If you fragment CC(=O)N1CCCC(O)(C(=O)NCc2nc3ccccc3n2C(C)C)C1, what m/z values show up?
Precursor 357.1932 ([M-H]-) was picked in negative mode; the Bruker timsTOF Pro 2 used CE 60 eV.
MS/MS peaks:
# intense, 30-100%
117.0458 [C7H5N2-], 146.0723 [C8H8N3-]
# moderate, 5-30%
130.0534 [C8H6N2-]
# faint, 0-5%
98.0611 [C5H8NO-], 131.0610 [C8H7N2-], 140.0713 [C7H10NO2-], 144.0566 [C8H6N3-]
CCS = 190.3
